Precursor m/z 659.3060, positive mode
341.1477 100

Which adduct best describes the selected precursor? [2M+Na]+
Anyone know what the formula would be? C17H22N2O4
Instrument: Bruker timsTOF Pro 2
Collision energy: stepped 20/40/60 eV
Collision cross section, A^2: 243.8
